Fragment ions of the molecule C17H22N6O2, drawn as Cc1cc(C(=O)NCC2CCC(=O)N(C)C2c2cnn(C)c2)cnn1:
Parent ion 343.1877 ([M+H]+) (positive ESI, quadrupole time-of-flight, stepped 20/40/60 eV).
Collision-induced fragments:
big peaks, >30% at m/z 133.076, 206.129.
mid-size peaks, 5-30% at m/z 121.076, 149.108, 150.067, 175.087, 194.129, 343.189.
